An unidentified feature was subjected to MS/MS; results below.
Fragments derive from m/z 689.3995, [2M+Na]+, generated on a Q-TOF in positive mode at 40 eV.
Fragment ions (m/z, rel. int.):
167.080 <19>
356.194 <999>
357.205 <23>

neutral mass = 333.2052
formula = C18H27N3O3
groups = amide, urea, benzene ring, morpholine
smiles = Cc1cc(C)cc(CC(C)NC(=O)N2CC(C)OC(C(N)=O)C2)c1
name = (6R)-N4-[1-(3,5-dimethylphenyl)propan-2-yl]-6-methylmorpholine-2,4-dicarboxamide
